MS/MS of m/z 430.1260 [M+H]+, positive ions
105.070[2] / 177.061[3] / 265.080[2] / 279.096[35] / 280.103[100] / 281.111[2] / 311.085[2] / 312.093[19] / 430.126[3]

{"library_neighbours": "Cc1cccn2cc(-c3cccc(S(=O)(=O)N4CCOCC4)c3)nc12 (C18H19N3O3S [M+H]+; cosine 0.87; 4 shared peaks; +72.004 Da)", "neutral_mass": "429.1181", "formula": "C21H23N3O3S2", "precursor_ion": "C21H24N3O3S2+", "fragments": "279.096 C17H15N2S+", "rdbe": "12", "groups": "aniline nitrogen; sulfonamide; benzene ring; morpholine; thiazole", "smiles": "Cc1ccc(Nc2nc(-c3ccc(S(=O)(=O)N4CCOCC4)cc3)cs2)cc1C", "instrument": "Orbitrap ID-X", "collision_energy": "60% (normalized)"}
